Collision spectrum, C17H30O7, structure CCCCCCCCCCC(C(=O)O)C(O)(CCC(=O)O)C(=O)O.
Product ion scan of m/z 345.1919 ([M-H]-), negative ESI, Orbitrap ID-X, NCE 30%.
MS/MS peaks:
MZ	intensity	Annotation
101.0241	40	C4H5O3-
145.0139	100	C5H5O5-
239.2006	35	C15H27O2-
255.1953	12	C15H27O3-
265.1795	22	C16H25O3-
283.1900	7	C16H27O4-
327.1794	3	C17H27O6-
345.1898	5	C17H29O7-
